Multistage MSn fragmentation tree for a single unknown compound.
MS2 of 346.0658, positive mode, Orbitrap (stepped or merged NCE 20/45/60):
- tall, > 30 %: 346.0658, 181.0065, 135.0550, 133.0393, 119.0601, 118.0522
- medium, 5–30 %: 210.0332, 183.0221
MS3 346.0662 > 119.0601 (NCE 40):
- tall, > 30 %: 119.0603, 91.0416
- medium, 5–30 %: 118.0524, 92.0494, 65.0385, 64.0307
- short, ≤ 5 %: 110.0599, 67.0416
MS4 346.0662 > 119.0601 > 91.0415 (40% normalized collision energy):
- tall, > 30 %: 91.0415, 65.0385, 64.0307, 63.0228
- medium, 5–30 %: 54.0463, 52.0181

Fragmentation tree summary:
C13H14F2N3O4S+ -(C6H7F2NO4S)-> C7H7N2+ -(CH2N)-> C6H5N+
- What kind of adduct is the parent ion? [M+H]+
- Elemental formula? C13H13F2N3O4S
- Identify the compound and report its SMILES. O=C(O)C1CN(S(=O)(=O)c2c[nH]c3ncccc23)CCC1(F)F
